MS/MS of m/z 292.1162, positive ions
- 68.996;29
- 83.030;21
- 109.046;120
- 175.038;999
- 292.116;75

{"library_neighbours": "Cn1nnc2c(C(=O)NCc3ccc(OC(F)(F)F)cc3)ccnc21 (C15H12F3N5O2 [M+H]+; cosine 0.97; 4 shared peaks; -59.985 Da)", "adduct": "[M+H]+", "formula": "C13H16F3NO3", "rdbe": "5", "smiles": "c1(CN(C)C2COCC2O)ccc(OC(F)(F)F)cc1", "instrument": "Bruker timsTOF Pro 2", "collision_energy": "20/40/60 eV combined", "ccs": "164.8"}
